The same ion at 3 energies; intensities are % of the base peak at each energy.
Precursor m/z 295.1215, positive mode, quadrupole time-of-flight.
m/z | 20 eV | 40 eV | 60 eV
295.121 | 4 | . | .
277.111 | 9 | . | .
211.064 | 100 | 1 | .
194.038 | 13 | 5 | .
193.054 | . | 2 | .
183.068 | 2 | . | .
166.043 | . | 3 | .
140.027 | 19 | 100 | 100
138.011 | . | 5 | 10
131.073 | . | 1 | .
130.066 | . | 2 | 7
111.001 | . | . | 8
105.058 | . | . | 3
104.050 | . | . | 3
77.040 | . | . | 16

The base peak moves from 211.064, C10H12ClN2O+, at the lowest energy to 140.027, C7H7ClN+, at the highest.
ADDUCT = [M+H]+
FORMULA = C15H19ClN2O2
NAME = N-[1-(2-chlorophenyl)-2-oxopyrrolidin-3-yl]pentanamide
SMILES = CCCCC(=O)NC1CCN(c2ccccc2Cl)C1=O
